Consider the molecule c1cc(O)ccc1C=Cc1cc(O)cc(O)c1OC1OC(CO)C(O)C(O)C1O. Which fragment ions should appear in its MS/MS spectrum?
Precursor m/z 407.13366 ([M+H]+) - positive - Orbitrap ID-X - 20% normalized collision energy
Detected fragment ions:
intense, 30-100% | 245.08072
moderate, 5-30% | 125.02280 / 151.03844 / 227.07022
faint, 0-5% | 121.06430 / 199.07489
